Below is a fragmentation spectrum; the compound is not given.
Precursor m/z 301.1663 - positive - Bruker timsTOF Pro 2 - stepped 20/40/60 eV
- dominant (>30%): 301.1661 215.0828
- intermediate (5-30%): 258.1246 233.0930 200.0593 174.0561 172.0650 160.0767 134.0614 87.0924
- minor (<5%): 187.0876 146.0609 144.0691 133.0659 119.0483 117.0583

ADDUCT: [M+H]+
FORMULA: C16H20N4O2
RDBE: 9
SMILES: c1cc(OC)cc(-c2nc(C(=O)N3CCNCC3)c(C)[nH]2)c1
